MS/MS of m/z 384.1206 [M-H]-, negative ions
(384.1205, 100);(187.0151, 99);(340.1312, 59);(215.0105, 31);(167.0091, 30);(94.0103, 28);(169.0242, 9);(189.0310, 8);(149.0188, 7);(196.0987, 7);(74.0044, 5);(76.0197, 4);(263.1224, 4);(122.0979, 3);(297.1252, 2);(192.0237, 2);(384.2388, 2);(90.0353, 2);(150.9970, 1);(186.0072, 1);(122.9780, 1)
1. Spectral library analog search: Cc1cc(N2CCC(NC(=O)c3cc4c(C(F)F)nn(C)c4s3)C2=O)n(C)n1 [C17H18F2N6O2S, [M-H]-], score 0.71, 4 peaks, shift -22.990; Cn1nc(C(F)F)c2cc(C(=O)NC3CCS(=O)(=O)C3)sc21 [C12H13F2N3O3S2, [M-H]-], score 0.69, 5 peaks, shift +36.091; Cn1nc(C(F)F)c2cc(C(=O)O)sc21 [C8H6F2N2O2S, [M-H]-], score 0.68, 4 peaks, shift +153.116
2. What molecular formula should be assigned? C17H21F2N3O3S
3. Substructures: carboxylic acid; amide; thiophene; pyrazole
4. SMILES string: Cn1nc(C(F)F)c2cc(C(=O)NC(CC3CCCCC3)C(=O)O)sc21
5. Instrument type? Bruker timsTOF Pro 2
6. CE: 20/40/60 eV combined
7. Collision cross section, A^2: 198.6
